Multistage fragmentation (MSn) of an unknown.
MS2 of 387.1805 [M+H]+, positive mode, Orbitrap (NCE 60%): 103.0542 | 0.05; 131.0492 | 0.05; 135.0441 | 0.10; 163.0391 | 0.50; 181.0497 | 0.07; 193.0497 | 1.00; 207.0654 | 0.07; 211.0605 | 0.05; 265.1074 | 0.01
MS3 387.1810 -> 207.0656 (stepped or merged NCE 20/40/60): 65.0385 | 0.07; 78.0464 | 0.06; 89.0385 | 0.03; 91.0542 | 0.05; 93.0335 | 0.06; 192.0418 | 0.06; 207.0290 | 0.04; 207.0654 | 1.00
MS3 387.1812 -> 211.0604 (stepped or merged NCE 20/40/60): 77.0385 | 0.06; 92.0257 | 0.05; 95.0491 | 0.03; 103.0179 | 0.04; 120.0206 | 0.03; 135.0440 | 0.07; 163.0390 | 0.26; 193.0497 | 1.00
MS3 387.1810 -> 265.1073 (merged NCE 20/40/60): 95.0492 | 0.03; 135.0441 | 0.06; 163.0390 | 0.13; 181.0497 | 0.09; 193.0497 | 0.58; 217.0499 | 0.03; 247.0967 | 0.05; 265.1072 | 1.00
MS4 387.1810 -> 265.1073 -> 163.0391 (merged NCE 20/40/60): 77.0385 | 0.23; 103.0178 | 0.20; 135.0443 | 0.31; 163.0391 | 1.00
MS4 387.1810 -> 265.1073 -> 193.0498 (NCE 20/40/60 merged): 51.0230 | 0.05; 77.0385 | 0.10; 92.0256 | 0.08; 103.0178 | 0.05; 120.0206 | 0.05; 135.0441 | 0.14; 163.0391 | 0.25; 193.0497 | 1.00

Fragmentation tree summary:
C22H27O6+ -(C11H16O2)-> C11H11O4+
C22H27O6+ -(C8H10O)-> C14H17O5+ -(C5H10O2)-> C9H7O3+
C22H27O6+ -(C8H10O)-> C14H17O5+ -(C4H8O)-> C10H9O4+
Question: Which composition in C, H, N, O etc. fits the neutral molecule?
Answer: C22H26O6
Question: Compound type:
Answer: Flavans
Question: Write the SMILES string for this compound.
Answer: COc1cc(OC)c2c(c1CC(O)C(C)(C)O)OC(c1ccccc1)CC2=O
Question: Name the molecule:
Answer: 8-(2,3-dihydroxy-3-methylbutyl)-5,7-dimethoxy-2-phenyl-2,3-dihydrochromen-4-one
